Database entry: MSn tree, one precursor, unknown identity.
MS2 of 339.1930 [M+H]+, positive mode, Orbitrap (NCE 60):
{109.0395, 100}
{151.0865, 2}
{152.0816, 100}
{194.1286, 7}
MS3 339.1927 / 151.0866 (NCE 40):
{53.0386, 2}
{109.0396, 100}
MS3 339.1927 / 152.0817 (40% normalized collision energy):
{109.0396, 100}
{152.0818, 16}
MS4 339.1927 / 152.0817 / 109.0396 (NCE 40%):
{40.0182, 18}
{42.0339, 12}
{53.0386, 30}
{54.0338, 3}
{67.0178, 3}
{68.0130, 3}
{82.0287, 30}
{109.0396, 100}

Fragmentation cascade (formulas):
C18H23N6O+, minus C10H12N4 gives C8H11N2O+
C18H23N6O+, minus C11H13N3 gives C7H10N3O+, minus C2H5N gives C5H5N2O+
Formula: C18H22N6O
Smiles: Cc1c(C(=O)NCCn2cc(-c3ccccc3)nn2)cnn1C(C)C
